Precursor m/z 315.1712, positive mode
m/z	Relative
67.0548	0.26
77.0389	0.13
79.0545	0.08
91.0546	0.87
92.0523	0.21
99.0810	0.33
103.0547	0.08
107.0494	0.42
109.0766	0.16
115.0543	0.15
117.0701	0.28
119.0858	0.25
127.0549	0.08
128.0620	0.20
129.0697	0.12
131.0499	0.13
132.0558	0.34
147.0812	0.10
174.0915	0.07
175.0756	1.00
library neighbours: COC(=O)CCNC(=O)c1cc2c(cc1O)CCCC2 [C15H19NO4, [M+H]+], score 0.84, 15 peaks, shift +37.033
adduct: [M+H]+
neutral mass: 314.1630
formula: C18H22N2O3
diagnostic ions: 107.0494 = hydroxybenzyl, 91.0546 = benzyl/tropylium, 77.0389 = phenyl
name: 3-[3-(1-methoxycyclopentyl)-1,2,4-oxadiazol-5-yl]-5,6,7,8-tetrahydronaphthalen-2-ol
smiles: C1CCCC1(OC)c1noc(-c2cc3c(cc2O)CCCC3)n1
instrument: Bruker timsTOF Pro 2
collision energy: 60 eV
ccs: 178.5
